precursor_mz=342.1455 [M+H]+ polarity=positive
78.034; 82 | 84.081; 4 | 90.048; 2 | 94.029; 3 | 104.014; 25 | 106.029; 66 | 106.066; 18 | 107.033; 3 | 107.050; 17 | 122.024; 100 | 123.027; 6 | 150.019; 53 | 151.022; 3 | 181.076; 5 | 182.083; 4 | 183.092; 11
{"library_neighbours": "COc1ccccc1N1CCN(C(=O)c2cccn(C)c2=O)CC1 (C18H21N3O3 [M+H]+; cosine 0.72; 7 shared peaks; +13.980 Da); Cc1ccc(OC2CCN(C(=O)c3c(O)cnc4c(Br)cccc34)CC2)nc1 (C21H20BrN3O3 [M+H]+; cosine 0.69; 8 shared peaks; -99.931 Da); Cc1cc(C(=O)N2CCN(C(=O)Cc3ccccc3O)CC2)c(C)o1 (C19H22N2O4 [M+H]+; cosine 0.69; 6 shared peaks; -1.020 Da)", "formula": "C18H19N3O4", "precursor_ion": "C18H20N3O4+", "fragments": "150.019 C7H4NO3+, 122.024 C6H4NO2+, 106.029 C6H4NO+, 104.014 C6H2NO+, 78.034 C5H4N+", "smiles": "O=C(Nc1ccc(CN2CCOCC2)cc1)c1ccc(C(=O)O)nc1", "name": "5-({4-[(morpholin-4-yl)methyl]phenyl}carbamoyl)pyridine-2-carboxylic acid", "instrument": "Bruker timsTOF Pro 2", "collision_energy": "60 eV", "ccs": "179.5"}
